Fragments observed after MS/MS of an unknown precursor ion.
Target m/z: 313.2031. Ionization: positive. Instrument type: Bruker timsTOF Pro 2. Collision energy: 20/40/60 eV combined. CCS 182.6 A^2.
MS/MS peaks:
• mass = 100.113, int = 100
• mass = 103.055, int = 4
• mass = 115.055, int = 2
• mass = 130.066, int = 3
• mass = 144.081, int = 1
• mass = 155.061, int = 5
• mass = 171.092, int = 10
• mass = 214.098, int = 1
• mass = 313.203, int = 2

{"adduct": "[M+H]+", "neutral_mass": "312.1950", "precursor_ion": "C18H25N4O+", "formula": "C18H24N4O", "smiles": "O=C(NCc1cccc(-c2cnn(C)c2)c1)N(CCC)C1CC1"}
